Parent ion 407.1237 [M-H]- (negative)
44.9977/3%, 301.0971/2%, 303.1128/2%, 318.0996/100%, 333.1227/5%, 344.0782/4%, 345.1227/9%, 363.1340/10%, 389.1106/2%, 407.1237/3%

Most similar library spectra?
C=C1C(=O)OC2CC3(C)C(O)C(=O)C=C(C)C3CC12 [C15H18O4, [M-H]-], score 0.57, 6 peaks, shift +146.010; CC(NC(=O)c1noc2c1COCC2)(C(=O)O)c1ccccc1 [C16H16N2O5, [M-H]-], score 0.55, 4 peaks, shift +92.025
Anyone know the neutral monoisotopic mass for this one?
408.1321
Formula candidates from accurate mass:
C22H20N2O6 (-2.8 ppm), C13H27F2N2O6PS (+3.5 ppm), C20H20ClF3N4 (-4.6 ppm); 99 CHNOPSFCl formulas within 5 ppm
Which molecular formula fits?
C22H20N2O6
Any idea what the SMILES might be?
CCC1(O)C(=O)OCc2c1cc1n(c2=O)C(OCCO)c2cc3ccccc3nc2-1
Instrument:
Orbitrap ID-X
Which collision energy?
15% (normalized)
